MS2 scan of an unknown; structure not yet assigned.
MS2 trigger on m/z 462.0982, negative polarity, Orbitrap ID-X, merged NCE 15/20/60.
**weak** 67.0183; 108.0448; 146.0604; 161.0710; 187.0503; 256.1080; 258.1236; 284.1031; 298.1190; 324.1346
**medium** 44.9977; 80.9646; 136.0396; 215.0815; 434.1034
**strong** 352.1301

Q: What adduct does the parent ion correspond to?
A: [M+HCOO]-
Q: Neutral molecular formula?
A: C19H19N3O6S
Q: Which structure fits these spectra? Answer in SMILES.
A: O=C(c1cccc(N2C(=O)CCS2(=O)=O)c1)N1CCN(C(=O)c2ccco2)CC1
Q: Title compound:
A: 2-(3-{[4-(2-furoyl)-1-piperazinyl]carbonyl}phenyl)-3-isothiazolidinone 1,1-dioxide
